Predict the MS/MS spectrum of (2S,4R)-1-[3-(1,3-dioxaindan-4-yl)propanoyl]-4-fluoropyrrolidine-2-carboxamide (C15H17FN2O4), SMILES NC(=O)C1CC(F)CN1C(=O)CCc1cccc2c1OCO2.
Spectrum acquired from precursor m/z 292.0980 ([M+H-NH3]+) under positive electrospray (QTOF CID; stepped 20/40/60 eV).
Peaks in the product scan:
M/Z;Intensity;annotation
88.056;100;C4H7FN+
135.045;42;
149.061;13;
91.055;8;C7H7+
177.056;8;
68.050;5;C4H6N+
119.050;4;
77.039;4;C6H5+
264.103;3;C14H15FNO3+
105.034;3;
CCS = 164.6
